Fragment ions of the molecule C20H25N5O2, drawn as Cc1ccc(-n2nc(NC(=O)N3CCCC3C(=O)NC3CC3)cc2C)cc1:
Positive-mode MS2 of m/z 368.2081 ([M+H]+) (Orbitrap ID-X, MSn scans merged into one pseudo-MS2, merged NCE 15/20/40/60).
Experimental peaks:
over 30%: 70.065 [C4H8N+]	130.065	145.076	155.118 [C8H15N2O+]	214.097 [C12H12N3O+]
5 to 30%: 91.054 [C7H7+]	118.065 [C8H8N+]	131.073	144.081	146.096	174.066 [C9H8N3O+]	311.150 [C17H19N4O2+]
